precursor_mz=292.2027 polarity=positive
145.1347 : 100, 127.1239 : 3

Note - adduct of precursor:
[M+H]+
Monoisotopic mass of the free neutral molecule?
291.1947
What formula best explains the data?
C16H25N3O2
Compute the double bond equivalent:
6
Give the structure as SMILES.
CC(O)CN1CCN(C(=O)NCCc2ccccc2)CC1
MS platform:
Bruker timsTOF Pro 2
Energy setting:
20 eV
Collision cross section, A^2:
166.8
